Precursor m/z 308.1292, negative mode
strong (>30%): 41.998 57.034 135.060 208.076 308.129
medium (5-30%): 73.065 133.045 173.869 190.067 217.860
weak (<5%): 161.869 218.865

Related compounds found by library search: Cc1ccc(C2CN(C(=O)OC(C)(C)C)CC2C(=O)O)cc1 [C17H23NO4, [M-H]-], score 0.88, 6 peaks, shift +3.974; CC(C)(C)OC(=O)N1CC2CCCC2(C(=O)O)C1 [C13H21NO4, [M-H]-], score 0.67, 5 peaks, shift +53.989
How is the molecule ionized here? [M-H]-
Neutral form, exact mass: 309.1376
Composition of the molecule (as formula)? C16H20FNO4
Which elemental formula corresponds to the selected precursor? C16H19FNO4-
Note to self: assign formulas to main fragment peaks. 135.060 C9H8F-; 133.045 C9H6F-; 73.065 C4H9O-; 57.034 C3H5O-; 41.998 CNO-
Which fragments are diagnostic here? 41.998 = cyanate
Assigned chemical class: Phenylpyrrolidines
Elucidated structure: CC(C)(C)OC(=O)N1CC(C(=O)O)C(c2cccc(F)c2)C1
Which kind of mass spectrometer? Orbitrap ID-X
Collision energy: merged NCE 20/30/60
